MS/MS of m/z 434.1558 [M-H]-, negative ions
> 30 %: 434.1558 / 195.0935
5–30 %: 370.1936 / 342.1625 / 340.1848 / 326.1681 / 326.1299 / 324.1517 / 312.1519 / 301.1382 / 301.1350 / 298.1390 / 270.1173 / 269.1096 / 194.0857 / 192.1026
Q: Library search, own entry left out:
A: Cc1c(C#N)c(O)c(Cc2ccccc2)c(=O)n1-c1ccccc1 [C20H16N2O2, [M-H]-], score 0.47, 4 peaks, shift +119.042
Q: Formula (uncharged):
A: C21H26FN3O4S
Q: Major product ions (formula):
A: 195.0935 C10H12FN2O-
Q: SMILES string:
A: CCN(CC)C(=O)c1ccc(S(=O)(=O)Nc2cc(F)cc(N3CCOCC3)c2)cc1
Q: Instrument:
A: Orbitrap ID-X
Q: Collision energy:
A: stepped or merged NCE 20/60
